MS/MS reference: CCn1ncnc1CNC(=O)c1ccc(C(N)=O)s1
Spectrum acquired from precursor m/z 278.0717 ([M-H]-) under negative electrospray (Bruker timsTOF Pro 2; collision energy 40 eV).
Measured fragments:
82.996,"18" = C4H3S-; 92.014,"12"; 126.002,"100" = C5H4NOS-
